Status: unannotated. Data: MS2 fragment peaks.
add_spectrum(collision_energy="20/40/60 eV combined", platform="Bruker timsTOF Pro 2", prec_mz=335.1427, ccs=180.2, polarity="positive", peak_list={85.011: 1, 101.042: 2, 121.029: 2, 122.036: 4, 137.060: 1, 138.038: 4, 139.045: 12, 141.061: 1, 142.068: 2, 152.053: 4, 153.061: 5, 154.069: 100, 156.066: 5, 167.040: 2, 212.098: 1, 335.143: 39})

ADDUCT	[M+H]+
FORMULA	C17H22N2O3S
SMILES	CCc1nc(CCNC(=O)COc2ccccc2OC)sc1C
